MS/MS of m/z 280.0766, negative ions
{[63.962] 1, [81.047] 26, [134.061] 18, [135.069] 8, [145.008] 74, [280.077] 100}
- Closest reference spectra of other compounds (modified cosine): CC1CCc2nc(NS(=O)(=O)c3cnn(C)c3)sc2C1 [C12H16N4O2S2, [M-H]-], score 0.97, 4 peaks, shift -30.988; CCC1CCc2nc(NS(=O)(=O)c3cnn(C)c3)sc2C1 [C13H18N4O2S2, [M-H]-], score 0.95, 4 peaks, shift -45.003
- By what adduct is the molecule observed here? [M-H]-
- Which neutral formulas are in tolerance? C10H9F2N7O (+0.8 ppm), C12H15N3O3S (+1.7 ppm), C8H14F2N5O2P (-5.1 ppm), C7H15F4N3O2S (+6.3 ppm), C14H16ClNO3 (+7.1 ppm); 32 CHNOPSFCl formulas within 10 ppm
- Suggest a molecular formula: C12H15N3O3S
- Report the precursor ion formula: C12H14N3O3S-
- Assign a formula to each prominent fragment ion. 145.008 C4H5N2O2S-; 135.069 C8H9NO-; 134.061 C8H8NO-; 81.047 C4H5N2-
- Compound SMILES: Cc1ccc(NS(=O)(=O)c2cn(C)cn2)c(C)c1O
- Instrument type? Bruker timsTOF Pro 2
- CE: 20/40/60 eV combined
- Collision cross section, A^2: 167.1
